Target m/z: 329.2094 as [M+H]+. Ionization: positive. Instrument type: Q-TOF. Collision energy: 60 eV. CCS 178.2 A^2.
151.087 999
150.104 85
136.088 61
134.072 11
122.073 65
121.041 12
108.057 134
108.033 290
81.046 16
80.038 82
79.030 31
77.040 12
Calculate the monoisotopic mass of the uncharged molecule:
328.2012
Formula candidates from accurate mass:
C17H24N6O (+2.9 ppm), C9H28N8O3S (+4.9 ppm), C13H30ClFN4O2 (-6.1 ppm), C18H29FO4 (-8.7 ppm); 24 CHNOPSFCl formulas within 10 ppm
Formula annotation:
C17H24N6O
Which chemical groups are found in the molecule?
amide, pyrazole, pyrimidine
SMILES:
CC(C)Cc1cc(C(=O)N2CCCN(c3ncccn3)CC2)[nH]n1
